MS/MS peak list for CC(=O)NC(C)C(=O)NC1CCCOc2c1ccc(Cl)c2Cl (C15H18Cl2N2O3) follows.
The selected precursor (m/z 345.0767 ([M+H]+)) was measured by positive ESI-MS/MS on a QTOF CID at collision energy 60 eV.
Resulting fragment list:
115.055	203
116.063	141
127.055	186
144.058	135
145.066	999	C10H9O+
158.977	336	C7H5Cl2+
174.972	240	C7H5Cl2O+
180.034	182
Ion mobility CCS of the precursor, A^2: 179.6
